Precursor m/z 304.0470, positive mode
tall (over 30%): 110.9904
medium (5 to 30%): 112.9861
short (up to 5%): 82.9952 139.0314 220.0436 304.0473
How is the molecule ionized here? [M+H-NH3]+
Formula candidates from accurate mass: C8H18Cl2N4O5 (+2.6 ppm), C15H16N2O2S2 (+3.0 ppm), C9H16ClF3N4OS (-7.1 ppm), C7H15ClF2N6O2S (+9.0 ppm); 91 CHNOPSFCl formulas within 10 ppm
Give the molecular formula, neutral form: C15H16N2O2S2
Q: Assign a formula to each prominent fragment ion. 220.0436 C11H10NO2S+, 110.9904 C5H3OS+
Structure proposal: CC1CCc2c(sc(NC(=O)c3cccs3)c2C(N)=O)C1
Instrument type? Bruker timsTOF Pro 2
CE: 40 eV
Collision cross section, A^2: 166.7
